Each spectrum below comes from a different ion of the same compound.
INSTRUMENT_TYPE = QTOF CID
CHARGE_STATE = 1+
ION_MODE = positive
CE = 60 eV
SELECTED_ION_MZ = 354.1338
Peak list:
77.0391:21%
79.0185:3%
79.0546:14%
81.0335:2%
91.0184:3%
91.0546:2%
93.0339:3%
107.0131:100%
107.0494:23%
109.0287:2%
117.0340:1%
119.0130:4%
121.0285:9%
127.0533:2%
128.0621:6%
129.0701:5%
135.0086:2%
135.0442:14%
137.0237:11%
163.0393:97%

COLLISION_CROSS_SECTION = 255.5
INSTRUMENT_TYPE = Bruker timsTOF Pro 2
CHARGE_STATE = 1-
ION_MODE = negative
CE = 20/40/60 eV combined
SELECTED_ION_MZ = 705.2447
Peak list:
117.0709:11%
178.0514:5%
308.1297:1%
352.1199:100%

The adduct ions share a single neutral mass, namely 353.1265 from 354.1338 as [M+H]+; 353.1260 from 705.2447 as [2M-H]-.
Formula: C20H19NO5
Fragments: from the [M+H]+ precursor, 163.0393 C9H7O3+; 135.0442 C8H7O2+; 107.0494 C7H7O+; 107.0131 C6H3O2+; 77.0391 C6H5+
Smiles: C1C(C(=O)O)C(c2ccccc2)CN1C(=O)c1cccc2c1OCCO2
